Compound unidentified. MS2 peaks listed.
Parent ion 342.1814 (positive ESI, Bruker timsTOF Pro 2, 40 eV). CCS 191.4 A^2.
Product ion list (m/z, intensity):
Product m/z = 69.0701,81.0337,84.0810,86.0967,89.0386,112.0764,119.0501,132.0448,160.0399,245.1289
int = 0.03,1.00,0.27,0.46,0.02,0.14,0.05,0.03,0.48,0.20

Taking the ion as [M+H]+, the neutral mass is 342.1814 - 1.0073 = 341.1741 Da.
Of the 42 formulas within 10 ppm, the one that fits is C19H23N3O3 (+0.5 ppm, RDBE 10).
Formulas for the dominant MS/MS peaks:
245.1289 C14H17N2O2+, loss of C5H7NO
160.0399 C9H6NO2+, loss of C10H18N2O
119.0501 C8H7O+, loss of C11H17N3O2
112.0764 C6H10NO+, loss of C13H14N2O2
86.0967 C5H12N+, loss of C14H12N2O3
84.0810 C5H10N+, loss of C14H14N2O3
81.0337 C5H5O+, loss of C14H19N3O2
69.0701 C5H9+, loss of C14H15N3O3
Which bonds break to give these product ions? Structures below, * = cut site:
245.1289 *C(=O)c1cccc(CNC(=O)N2CCC(C)C2)c1
160.0399 *C(=O)NCc1cccc(C(*)=O)c1
119.0501 *Cc1cccc(C(*)=O)c1
112.0764 *C(=O)N1CCC(C)C1
The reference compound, C(=O)(NCc1ccco1)c1cccc(CNC(=O)N2CCC(C)C2)c1, has the formula C19H23N3O3.
